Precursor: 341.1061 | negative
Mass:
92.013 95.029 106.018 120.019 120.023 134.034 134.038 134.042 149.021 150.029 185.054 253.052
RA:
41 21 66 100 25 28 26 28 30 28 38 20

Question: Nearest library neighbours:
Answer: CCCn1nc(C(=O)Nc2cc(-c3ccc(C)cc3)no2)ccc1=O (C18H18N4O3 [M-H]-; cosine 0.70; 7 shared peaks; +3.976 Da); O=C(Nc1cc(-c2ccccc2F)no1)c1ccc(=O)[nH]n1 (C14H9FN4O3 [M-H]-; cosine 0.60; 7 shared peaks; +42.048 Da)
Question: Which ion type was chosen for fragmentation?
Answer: [M-H]-
Question: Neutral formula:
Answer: C17H15FN4O3
Question: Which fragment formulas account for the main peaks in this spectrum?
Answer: 134.042 C8H5FN-, 106.018 C5H2N2O-, 92.013 C5H2NO-
Question: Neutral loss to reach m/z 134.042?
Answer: C9H9N3O3
Question: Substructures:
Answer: amide; benzene ring; aryl fluoride
Question: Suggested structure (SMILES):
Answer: CCCn1nc(C(=O)Nc2cc(-c3ccccc3F)no2)ccc1=O
Question: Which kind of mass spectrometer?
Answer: Bruker timsTOF Pro 2
Question: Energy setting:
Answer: 60 eV
Question: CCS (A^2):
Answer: 187.3
